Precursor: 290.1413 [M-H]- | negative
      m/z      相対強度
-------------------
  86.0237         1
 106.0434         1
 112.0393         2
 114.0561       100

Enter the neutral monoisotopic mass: 291.1471
Composition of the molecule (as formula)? C16H21NO4
Product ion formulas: 114.0561 C5H8NO2-
2D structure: CC(C)Oc1ccccc1CC(=O)N1CCCC1C(=O)O
Which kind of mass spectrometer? Bruker timsTOF Pro 2
Energy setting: 60 eV
CCS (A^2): 181.7
